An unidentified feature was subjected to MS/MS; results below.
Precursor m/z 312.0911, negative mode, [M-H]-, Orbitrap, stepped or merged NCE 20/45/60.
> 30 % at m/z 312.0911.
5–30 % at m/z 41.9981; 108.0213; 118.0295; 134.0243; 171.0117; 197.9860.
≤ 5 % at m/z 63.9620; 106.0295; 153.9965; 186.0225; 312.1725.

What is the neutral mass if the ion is [M-H]-? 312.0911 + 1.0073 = 313.0984 Da.
Neutral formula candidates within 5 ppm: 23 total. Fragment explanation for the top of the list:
C14H19NO5S -0.1 ppm, 100%
C12H21F2NO2S2 +0.6 ppm, 69%
C12H13F2N5O3 -0.9 ppm, 67%
C16H16N3O2P +1.2 ppm, 86%
C15H12FN5O2 +2.8 ppm, 67%
m/z 63.9620 unexplained by C16H16N3O2P; explained by C14H19NO5S as O2S-.
The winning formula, C14H19NO5S, shows a -0.1 ppm deviation and RDBE 6.
Interpretation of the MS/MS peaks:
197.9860 C7H4NO4S-, loss of C7H14O
171.0117 C7H7O3S-, loss of C7H11NO2
108.0213 C6H4O2-, loss of C8H14NO3S
63.9620 O2S-, loss of C14H18NO3
41.9981 CNO-, loss of C13H18O4S; cyanate
Product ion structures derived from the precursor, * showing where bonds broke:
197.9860 *Oc1ccc(S(=O)(=O)NC(*)=O)cc1
171.0117 *S(=O)(=O)c1ccc(OC)cc1
In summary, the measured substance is C(=O)(NS(=O)(=O)c1ccc(OC)cc1)C(C)OCC1CC1, of composition C14H19NO5S.
Mirror-image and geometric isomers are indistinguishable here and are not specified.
